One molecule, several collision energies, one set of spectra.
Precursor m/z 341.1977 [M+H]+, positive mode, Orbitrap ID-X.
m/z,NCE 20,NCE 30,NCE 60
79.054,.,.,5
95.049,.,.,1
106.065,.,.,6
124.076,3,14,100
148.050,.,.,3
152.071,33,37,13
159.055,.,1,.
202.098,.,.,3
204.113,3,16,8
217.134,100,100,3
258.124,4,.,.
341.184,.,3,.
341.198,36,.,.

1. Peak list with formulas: 217.134 C13H17N2O+; 204.113 C11H14N3O+
2. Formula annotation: C19H24N4O2
3. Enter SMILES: Cc1cnc(C(=O)N2CCCCC2c2nnc(C3CCC3)o2)c(C)c1
